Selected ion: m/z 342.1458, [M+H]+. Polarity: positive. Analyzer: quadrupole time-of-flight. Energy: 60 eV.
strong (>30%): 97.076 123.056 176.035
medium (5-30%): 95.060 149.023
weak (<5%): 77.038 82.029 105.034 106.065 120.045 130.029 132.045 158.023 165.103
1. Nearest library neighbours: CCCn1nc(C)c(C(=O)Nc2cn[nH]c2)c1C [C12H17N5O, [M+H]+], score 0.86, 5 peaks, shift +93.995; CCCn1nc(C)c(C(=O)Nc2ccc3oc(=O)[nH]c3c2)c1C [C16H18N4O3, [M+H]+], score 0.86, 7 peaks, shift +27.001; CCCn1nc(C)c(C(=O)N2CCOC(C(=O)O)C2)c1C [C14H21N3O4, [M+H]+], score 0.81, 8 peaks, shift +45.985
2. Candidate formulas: C18H19N3O4 (+2.8 ppm), C13H20ClN7O2 (+5.3 ppm), C13H19F4N3O3 (+6.7 ppm), C11H16FN9O3 (+7.4 ppm), C11H24N3O7P (+9.8 ppm); 55 CHNOPSFCl formulas within 10 ppm
3. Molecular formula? C18H19N3O4
4. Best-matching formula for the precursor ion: C18H20N3O4+
5. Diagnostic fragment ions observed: 77.038 = phenyl
6. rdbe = 11
7. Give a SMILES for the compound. Cc1c(C(=O)Nc2ccc3oc(C(=O)O)cc3c2)c(C)nn1CCC
